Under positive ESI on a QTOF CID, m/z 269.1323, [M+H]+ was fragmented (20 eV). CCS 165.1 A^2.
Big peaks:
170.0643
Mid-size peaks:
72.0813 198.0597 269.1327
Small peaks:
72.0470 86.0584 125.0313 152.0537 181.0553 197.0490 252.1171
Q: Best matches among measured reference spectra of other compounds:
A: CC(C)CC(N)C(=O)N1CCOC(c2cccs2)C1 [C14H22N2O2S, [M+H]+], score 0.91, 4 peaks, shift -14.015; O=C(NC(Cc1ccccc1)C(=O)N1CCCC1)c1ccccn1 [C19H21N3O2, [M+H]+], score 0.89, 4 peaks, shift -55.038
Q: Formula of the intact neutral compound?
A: C13H20N2O2S
Q: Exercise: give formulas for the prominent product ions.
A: 198.0597 C9H12NO2S+; 170.0643 C8H12NOS+; 72.0813 C4H10N+
Q: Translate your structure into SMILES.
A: CC(C)C(N)C(=O)N1CCOC(c2cccs2)C1
